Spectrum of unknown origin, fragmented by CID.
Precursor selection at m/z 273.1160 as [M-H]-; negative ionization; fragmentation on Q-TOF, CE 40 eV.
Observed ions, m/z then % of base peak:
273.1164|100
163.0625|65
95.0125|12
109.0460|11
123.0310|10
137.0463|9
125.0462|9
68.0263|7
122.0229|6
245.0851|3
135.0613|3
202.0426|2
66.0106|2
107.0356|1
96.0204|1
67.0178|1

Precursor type [M-H]-; M(neutral) = 273.1160 + 1.0073 = 274.1233 Da.
A 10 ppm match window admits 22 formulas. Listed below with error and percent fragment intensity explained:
C6H17ClF2N8 0.0 ppm, 92%
C14H15FN4O +1.0 ppm, 100%
C11H16F2N4O2 -3.1 ppm, 100%
C9H15F5N4 +5.8 ppm, 87%
C13H19FO5 +5.9 ppm, 91%
Candidates C14H15FN4O and C11H16F2N4O2 share identical fragment coverage; final call C14H15FN4O (+1.0 ppm, RDBE 9).
Working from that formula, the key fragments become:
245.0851 C12H10FN4O-, loss of ethylene (C2H4)
163.0625 C7H7N4O-, loss of C7H7F
137.0463 C5H5N4O-, loss of C9H9F
125.0462 C4H5N4O-, loss of C10H9F
123.0310 C4H3N4O-, loss of C10H11F
122.0229 C4H2N4O-, loss of C10H12F
109.0460 C7H6F-, loss of C7H8N4O
95.0125 C3HN3O-, loss of C11H13FN
68.0263 C2H2N3-, loss of C12H12FNO
Fragment-to-structure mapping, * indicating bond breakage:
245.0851 *C(Cc1ccc(F)cc1)CN(*)C(=O)c1nc[nH]n1
163.0625 *C1CCN(C(=O)c2nc[nH]n2)C1
109.0460 *Cc1ccc(F)cc1
95.0125 *C(=O)c1nc[nH]n1
Result: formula C14H15FN4O, SMILES O=C(c1nc[nH]n1)N1CCC(Cc2ccc(F)cc2)C1
